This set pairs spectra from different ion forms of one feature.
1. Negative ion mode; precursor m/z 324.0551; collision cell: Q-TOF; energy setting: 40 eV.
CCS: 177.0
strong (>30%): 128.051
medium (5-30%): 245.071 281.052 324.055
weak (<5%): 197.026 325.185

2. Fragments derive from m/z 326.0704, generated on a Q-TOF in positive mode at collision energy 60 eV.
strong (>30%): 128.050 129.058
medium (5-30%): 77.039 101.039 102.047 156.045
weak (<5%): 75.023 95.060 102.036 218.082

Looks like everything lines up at 325.0624 from 324.0551 as [M-H]-, 325.0631 from 326.0704 as [M+H]+ neutral.
Q: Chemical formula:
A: C17H12ClN3O2
Q: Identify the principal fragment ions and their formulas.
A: from the [M+H]+ precursor, 156.045 C10H6NO+; 129.058 C9H7N+; 128.050 C9H6N+; 77.039 C6H5+
Q: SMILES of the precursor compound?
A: NC(=O)c1cc(NC(=O)c2cccc3ncccc23)ccc1Cl
Q: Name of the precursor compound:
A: N-(3-carbamoyl-4-chlorophenyl)quinoline-5-carboxamide
